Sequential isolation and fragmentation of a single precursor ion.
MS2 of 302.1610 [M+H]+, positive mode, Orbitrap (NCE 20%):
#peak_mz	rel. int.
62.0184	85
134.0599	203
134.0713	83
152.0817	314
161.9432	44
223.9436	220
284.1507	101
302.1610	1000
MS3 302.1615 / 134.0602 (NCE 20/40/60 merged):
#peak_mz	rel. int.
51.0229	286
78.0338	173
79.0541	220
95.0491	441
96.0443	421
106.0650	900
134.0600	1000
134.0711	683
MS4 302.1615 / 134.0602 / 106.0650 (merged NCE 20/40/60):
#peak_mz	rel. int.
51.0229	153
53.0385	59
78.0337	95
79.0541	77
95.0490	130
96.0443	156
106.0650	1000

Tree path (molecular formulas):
C15H20N5O2+, minus C7H12N4O gives C8H8NO+, minus CO gives C7H8N+
- Composition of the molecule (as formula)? C15H19N5O2
- Putative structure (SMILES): CCc1cnccc1C(=O)NCC1CCC(c2ncn[nH]2)O1
